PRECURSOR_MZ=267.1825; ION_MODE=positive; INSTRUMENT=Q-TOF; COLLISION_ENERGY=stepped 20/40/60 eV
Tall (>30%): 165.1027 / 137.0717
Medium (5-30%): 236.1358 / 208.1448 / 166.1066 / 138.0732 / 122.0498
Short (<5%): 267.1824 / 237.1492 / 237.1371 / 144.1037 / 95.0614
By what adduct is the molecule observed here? [M+H]+. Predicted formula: C13H22N4O2. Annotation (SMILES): CCn1nc(C(C)C)cc1C(=O)N(C)CC(=O)NC.
